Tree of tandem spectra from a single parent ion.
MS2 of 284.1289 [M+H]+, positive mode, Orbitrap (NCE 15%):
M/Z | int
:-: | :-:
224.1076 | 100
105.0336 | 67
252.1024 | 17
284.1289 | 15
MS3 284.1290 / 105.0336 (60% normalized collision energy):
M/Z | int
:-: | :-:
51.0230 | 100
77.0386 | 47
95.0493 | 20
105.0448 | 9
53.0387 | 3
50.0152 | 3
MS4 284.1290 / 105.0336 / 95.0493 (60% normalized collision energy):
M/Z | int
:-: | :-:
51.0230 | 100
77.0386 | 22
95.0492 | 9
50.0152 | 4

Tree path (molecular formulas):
C17H18NO3+, minus C10H13NO2 gives C7H5O+
Candidate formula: C17H17NO3
Structural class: Carboxylic acids and derivatives / Amino acids, peptides, and analogues
Proposed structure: COC(=O)C(Cc1ccccc1)NC(=O)c1ccccc1
Which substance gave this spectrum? N-Benzoyl-L-Phenylalanine Methyl Ester
